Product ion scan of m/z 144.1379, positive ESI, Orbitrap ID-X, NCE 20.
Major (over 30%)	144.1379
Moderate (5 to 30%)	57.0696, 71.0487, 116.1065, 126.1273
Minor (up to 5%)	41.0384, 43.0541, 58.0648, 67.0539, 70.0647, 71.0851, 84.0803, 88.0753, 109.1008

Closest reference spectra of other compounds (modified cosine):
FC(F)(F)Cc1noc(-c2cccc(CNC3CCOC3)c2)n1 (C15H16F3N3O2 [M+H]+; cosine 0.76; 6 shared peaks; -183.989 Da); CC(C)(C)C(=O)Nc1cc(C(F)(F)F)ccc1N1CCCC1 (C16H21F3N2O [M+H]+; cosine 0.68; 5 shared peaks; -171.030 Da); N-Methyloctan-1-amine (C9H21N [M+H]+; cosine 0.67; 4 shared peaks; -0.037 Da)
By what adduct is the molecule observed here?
[M+H]+
Candidate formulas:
C8H17NO (-2.7 ppm)
Identify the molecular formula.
C8H17NO
Fragmentation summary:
126.1273 C8H16N+; 116.1065 C6H14NO+; 71.0487 C4H7O+; 57.0696 C4H9+
Is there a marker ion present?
57.0696 = butyl cation
Ontology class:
Carboximidic acids and derivatives / Carboximidic acids
Assigned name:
Valpromide
SMILES:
CCCC(CCC)C(N)=O
